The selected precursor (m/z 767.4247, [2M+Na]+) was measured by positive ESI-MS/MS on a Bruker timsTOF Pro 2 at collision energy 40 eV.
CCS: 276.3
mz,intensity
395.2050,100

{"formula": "C20H28N4O3"}
